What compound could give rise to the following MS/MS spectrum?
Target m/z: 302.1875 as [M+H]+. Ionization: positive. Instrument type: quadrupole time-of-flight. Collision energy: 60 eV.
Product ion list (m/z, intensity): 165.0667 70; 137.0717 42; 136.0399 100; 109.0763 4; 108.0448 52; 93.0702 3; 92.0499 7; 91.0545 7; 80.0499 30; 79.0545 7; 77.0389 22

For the [M+H]+ case the neutral comes to 302.1875 - 1.0073 = 301.1802 Da.
Elemental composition C17H23N3O2 (+4.0 ppm, RDBE 8), picked from 17 formulas within 10 ppm.
What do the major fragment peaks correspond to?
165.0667 C8H9N2O2+, loss of C9H15N
137.0717 C7H9N2O+, loss of C10H15NO
136.0399 C7H6NO2+, loss of C10H18N2
108.0448 C6H6NO+, loss of C11H18N2O
80.0499 C5H6N+, loss of C12H18N2O2
Likely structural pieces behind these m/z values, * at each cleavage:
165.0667 *C(=O)c1c(C)c(C)nn(C)c1=O
137.0717 *c1c(C)c(C)nn(C)c1=O
Hence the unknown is Cc1nn(C)c(=O)c(C(=O)N2CC(C3CC3)C2C2CC2)c1C, corresponding to C17H23N3O2.
